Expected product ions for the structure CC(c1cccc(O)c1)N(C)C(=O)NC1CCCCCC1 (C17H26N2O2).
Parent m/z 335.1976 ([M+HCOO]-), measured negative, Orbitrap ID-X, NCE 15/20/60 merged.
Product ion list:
S (over 30%) | 44.9978, 150.0918 [C9H12NO-], 289.1921 [C17H25N2O2-]
M (5 to 30%) | 119.0496 [C8H7O-]
W (up to 5%) | 93.0340 [C6H5O-], 120.0575 [C8H8O-]
